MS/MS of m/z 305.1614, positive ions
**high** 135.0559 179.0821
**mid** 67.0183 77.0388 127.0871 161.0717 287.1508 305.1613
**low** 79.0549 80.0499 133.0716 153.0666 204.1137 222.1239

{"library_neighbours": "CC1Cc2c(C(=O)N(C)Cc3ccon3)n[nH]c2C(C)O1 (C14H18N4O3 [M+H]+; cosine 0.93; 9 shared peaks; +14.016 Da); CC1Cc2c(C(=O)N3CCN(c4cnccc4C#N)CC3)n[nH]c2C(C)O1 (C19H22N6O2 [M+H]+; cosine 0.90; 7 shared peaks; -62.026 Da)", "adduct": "[M+H]+", "candidate_formulas": "C15H20N4O3 (+1.9 ppm), C11H24F3N2O2P (+4.5 ppm), C10H18F2N8O (-10.0 ppm); 21 CHNOPSFCl formulas within 10 ppm", "formula": "C15H20N4O3", "precursor_ion": "C15H21N4O3+", "rdbe": "8", "smiles": "Cc1cc(CN(C)C(=O)c2n[nH]c3c2CC(C)OC3C)no1", "instrument": "Bruker timsTOF Pro 2", "collision_energy": "stepped 20/40/60 eV", "ccs": "173.8"}
